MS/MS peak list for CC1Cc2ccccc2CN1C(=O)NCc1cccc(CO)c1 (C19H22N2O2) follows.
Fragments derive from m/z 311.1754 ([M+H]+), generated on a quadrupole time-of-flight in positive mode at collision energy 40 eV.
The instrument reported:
+ [<5%]: [128.0621	119.0862	118.0650	116.0623	103.0545]
++ [5-30%]: [148.1124	146.0607	144.0812	129.0703	117.0577	105.0699	77.0386]
+++ [>30%]: [146.0971	131.0861	121.0652	91.0544]
